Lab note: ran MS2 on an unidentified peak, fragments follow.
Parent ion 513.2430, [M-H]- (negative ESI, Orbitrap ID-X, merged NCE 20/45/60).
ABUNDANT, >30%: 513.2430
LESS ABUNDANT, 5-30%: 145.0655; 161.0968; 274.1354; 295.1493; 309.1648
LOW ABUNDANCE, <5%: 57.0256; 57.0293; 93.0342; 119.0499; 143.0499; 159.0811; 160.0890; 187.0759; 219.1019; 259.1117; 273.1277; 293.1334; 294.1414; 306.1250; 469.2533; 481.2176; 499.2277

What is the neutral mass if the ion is [M-H]-? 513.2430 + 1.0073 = 514.2503 Da.
Elemental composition C33H35FO4 (-3.2 ppm, RDBE 16), picked from 125 formulas within 5 ppm.
Assign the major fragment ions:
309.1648 C24H21-, loss of C9H13FO4
274.1354 C20H18O-, loss of C13H16FO3
219.1019 C13H15O3-, loss of C20H19FO
187.0759 C12H11O2-, loss of C21H23FO2
161.0968 C11H13O-, loss of C22H21FO3
159.0811 C11H11O-, loss of C22H23FO3
145.0655 C10H9O-, loss of C23H25FO3
Which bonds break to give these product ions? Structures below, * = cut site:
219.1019 *COc1cccc(C(CC(=O)O)C2CC2)c1
187.0759 *c1cccc(C(CC(=O)O)C2CC2)c1
145.0655 *Oc1cccc(C(*)C2CC2)c1
Best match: O(Cc1ccc(-c2cc(OC)ccc2F)c(C2=CCCC2(C)C)c1)c1cccc(C(CC(=O)O)C2CC2)c1 [C33H35FO4]
